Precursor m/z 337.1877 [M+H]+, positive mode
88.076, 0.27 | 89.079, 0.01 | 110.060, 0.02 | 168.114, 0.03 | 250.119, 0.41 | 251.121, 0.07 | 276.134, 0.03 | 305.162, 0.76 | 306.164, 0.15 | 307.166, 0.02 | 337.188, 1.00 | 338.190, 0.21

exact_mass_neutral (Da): 336.1798
So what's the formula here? C16H24N4O4
Main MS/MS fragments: 305.162 C15H21N4O3+; 250.119 C12H16N3O3+; 88.076 C4H10NO+
Report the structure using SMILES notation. COCCN1CC(C(=O)N2CCC(c3noc(C)n3)CC2)CC1=O
Name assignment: 1-(2-methoxyethyl)-4-[4-(5-methyl-1,2,4-oxadiazol-3-yl)piperidine-1-carbonyl]pyrrolidin-2-one
MS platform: Bruker timsTOF Pro 2
Energy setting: 20 eV
CCS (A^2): 182.8
